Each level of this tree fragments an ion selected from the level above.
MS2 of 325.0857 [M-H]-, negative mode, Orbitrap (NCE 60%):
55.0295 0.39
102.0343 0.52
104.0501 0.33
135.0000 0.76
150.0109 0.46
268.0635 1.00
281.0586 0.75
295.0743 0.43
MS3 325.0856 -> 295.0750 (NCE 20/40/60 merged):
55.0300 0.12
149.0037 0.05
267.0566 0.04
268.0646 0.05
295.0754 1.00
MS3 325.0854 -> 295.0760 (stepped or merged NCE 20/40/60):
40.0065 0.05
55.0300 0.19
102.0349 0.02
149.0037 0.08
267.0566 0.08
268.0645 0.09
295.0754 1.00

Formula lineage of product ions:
C17H14ClN4O- -(CH2O)-> C16H12ClN4-
C17H14ClN4O- -(CH2O)-> C16H12ClN4-
Question: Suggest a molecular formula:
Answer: C17H15ClN4O
Question: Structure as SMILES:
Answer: OCCNc1nc(-c2ccccc2)nnc1-c1ccc(Cl)cc1
